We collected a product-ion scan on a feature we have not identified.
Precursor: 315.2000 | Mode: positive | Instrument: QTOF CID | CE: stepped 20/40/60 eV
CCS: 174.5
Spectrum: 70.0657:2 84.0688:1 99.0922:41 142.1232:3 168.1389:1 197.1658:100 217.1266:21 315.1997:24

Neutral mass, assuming [M+H]+: 315.2000 - 1.0073 = 314.1927 Da.
Elemental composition C15H24F2N4O (+2.9 ppm, RDBE 5), picked from 16 formulas within 10 ppm.
With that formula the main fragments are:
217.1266 C9H15F2N4+, loss of C6H10O
197.1658 C11H21N2O+, loss of C4H4F2N2
99.0922 C5H11N2+, loss of C10H14F2N2O
Parts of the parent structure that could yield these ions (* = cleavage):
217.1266 *N1CCN(Cc2nccn2C(F)F)CC1
197.1658 *CN1CCN(C(=O)CC(C)CC)CC1
99.0922 *CN1CCN(*)CC1
The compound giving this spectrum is 1-(4-{[1-(difluoromethyl)-1H-imidazol-2-yl]methyl}piperazin-1-yl)-3-methylpentan-1-one, C15H24F2N4O, SMILES CCC(C)CC(=O)N1CCN(Cc2nccn2C(F)F)CC1.
